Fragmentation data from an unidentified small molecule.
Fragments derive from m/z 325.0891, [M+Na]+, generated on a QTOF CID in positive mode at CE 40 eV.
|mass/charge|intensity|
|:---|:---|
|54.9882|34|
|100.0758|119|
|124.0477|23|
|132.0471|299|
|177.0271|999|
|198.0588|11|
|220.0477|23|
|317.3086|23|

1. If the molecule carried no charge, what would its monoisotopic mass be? 302.0991
2. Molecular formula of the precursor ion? C12H13F3N4NaO2+
3. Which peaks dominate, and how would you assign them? 177.0271 C6H4F3N2O+
4. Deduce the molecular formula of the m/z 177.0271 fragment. C6H4F3N2O+
5. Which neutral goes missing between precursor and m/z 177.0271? C6H9N2NaO
6. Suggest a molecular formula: C12H13F3N4O2
7. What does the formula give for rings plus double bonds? 7
8. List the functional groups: amide, pyrazole, trifluoromethyl
9. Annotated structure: Cc1cc(CN(C)C(=O)c2ccn(CC(F)(F)F)n2)no1
